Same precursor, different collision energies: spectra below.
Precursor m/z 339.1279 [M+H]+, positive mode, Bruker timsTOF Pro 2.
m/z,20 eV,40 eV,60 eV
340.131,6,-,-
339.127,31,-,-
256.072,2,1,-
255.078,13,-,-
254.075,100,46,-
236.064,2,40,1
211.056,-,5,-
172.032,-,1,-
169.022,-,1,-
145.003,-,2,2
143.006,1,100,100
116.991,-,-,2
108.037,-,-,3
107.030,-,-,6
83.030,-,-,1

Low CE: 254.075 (C13H14ClFNO+) most intense. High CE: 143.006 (C7H5ClF+) most intense.
- What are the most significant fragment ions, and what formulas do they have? 254.075 C13H14ClFNO+; 236.064 C13H12ClFN+; 143.006 C7H5ClF+
- Which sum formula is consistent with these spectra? C17H20ClFN2O2
- Resolved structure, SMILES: C1CC1NC(=O)C1CC2OCCC2N1Cc1cccc(F)c1Cl
